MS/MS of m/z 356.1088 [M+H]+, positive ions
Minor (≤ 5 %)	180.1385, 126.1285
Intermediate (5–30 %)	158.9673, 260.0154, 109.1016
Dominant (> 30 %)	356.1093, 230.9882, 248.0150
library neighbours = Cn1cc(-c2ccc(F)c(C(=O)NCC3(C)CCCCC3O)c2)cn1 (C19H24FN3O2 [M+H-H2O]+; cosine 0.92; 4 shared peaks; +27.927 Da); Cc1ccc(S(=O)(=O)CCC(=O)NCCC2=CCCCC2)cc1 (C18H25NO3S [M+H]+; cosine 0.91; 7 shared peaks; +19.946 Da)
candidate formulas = C17H22ClNO3S (+1.8 ppm), C15H21N3O3S2 (-2.6 ppm), C12H14FN7O5 (-7.1 ppm), C13H18N5O5P (-8.5 ppm); 93 CHNOPSFCl formulas within 10 ppm
formula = C17H22ClNO3S
fragments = 248.0150 C9H11ClNO3S+, 230.9882 C9H8ClO3S+, 180.1385 C11H18NO+, 158.9673 C6H4ClOS+, 109.1016 C8H13+
rdbe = 7
groups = amide; sulfone; benzene ring; aryl chloride
smiles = O=S(=O)(CCC(=O)NCCC1=CCCCC1)c1ccc(Cl)cc1
instrument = Bruker timsTOF Pro 2
collision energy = 20 eV
ccs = 182.7
